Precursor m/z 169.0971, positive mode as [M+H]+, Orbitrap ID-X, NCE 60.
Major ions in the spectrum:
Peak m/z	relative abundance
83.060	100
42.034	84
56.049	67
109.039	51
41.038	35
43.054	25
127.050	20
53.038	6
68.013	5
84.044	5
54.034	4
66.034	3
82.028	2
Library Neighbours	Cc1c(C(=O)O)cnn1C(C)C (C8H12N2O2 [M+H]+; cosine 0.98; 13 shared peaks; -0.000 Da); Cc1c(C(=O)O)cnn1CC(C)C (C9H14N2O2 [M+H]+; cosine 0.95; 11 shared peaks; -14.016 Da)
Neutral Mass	168.0899
Formula	C8H12N2O2
Groups	carboxylic acid, pyrazole
Smiles	Cc1nn(C(C)C)cc1C(=O)O
